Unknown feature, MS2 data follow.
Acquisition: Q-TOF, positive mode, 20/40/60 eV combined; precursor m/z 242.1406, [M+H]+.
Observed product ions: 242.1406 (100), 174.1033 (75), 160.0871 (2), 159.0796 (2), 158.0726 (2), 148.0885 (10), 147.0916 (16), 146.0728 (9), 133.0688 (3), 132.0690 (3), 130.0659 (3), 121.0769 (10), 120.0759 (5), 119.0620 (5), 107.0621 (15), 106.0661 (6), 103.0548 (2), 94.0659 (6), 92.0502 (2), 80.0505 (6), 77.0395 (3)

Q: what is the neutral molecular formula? C13H15N5
Which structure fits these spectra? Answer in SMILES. c1cnn(C2CN(c3ncnc4c3CCC4)C2)c1
